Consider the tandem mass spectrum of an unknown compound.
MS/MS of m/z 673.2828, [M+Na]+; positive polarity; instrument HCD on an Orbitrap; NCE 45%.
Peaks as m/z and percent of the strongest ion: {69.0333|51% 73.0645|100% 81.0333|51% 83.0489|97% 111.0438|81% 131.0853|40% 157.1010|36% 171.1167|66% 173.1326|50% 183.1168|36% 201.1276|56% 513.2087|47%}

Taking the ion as [M+Na]+, the neutral mass is 673.2828 - 22.9892 = 650.2936 Da.
My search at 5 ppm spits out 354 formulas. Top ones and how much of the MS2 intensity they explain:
C31H48F2O10S -0.1 ppm, 100%
C27H39FN10O8 -0.1 ppm, 100%
C46H38N2O2 +0.4 ppm, 100%
C33H46O13 -0.4 ppm, 100%
C29H42F4N4O8 -0.5 ppm, 100%
Rather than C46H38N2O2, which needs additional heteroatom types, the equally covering C33H46O13 is selected (-0.4 ppm, RDBE 11).
Working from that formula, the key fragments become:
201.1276 C14H17O+, loss of C19H29NaO12
171.1167 C13H15+, loss of C20H31NaO13
111.0438 C6H7O2+, loss of C27H39NaO11
83.0489 C5H7O+, loss of C28H39NaO12
81.0333 C5H5O+, loss of C28H41NaO12
73.0645 C4H9O+, loss of C29H37NaO12
69.0333 C4H5O+, loss of C29H41NaO12
Biosynthetic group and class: Terpenoids / Diterpenoids / Colensane and Clerodane diterpenoids
Record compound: Clerodendrin b acetate [C33H46O13] O1CC12C(OC(=O)C(C)(CC)OC(C)=O)C(OC(C)=O)CC1C(C)(C3CC4C=COC4O3)C(C)CC(OC(C)=O)C12COC(C)=O
